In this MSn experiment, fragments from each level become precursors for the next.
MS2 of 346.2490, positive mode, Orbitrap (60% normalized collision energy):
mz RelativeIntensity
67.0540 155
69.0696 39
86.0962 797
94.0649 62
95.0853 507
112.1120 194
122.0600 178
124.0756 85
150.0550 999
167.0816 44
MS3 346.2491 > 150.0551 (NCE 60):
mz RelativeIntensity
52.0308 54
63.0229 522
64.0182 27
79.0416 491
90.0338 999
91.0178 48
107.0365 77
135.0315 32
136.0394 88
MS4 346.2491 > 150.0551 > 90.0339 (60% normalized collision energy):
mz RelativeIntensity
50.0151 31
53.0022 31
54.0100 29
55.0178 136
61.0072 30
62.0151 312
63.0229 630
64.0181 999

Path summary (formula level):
C20H32N3O2+ -(C12H24N2)-> C8H8NO2+ -(C2H4O2)-> C6H4N+
- Adduct: [M+H]+
- From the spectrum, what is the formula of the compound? C20H31N3O2
- Identify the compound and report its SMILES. COc1ccc(CC(=O)NCC2(N3CCCCC3)CCCCC2)nc1
